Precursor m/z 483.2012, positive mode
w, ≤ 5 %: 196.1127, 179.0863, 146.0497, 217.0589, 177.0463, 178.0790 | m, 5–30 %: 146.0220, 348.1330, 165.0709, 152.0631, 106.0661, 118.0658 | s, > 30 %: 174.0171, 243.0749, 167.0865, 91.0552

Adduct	[M+H]+
Formula	C26H25F3N4O2
Smiles	O=C(NCc1ccccc1)C(c1ccccc1)N1CCN(C(=O)c2cccnc2C(F)(F)F)CC1
Instrument	Bruker timsTOF Pro 2
Collision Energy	60 eV
Ccs	214.7
